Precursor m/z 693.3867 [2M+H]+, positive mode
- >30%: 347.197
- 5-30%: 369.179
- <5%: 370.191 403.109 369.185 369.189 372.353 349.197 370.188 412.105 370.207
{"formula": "C19H26N2O4", "precursor_ion": "C38H53N4O8+", "instrument": "Bruker timsTOF Pro 2", "collision_energy": "20 eV", "ccs": "259.2"}
